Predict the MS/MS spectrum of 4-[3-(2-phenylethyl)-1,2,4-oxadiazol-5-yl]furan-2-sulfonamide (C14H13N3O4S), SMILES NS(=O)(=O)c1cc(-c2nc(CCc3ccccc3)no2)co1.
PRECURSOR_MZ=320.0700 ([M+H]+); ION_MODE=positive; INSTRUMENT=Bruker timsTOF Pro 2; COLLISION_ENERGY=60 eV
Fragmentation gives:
strong (>30%): 173.986 130.065 106.066 83.013 156.959 77.038 103.054
medium (5-30%): 147.091
